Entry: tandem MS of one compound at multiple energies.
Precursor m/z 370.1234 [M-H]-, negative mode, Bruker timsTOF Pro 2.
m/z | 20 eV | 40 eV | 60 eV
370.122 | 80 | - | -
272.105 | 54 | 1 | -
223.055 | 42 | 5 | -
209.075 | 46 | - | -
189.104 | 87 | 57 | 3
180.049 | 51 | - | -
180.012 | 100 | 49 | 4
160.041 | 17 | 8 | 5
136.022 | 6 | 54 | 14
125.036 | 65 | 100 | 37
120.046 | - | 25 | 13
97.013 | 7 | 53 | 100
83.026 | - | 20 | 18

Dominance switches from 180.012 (C8H6NO2S-) to 97.013 (C5H5S-) across the collision energy range.
Question: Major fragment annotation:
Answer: 272.105 C14H14N3O3-; 209.075 C10H13N2OS-; 189.104 C11H13N2O-; 180.012 C8H6NO2S-; 136.022 C7H6NS-; 125.036 C5H5N2O2-; 120.046 C7H6NO-; 97.013 C5H5S-
Question: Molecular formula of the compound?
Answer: C19H21N3O3S
Question: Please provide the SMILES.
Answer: Cc1ccc(C(=O)NCC(=O)N2CCN(C(=O)c3ccccc3)CC2)s1
